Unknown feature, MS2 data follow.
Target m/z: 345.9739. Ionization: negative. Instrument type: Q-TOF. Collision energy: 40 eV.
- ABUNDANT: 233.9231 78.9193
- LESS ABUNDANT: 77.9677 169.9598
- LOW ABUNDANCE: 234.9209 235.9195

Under [M-H]-, neutral M equals 345.9739 + 1.0073 = 346.9812 Da.
The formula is C12H14BrNO4S (-4.4 ppm, RDBE 6).
Here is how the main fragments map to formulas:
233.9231 C6H5BrNO2S-, loss of C6H8O2
78.9193 Br-, loss of C12H13NO4S; bromide
Spectrum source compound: O=C(O)CC(NS(=O)(=O)c1ccccc1Br)C1CC1, C12H14BrNO4S.
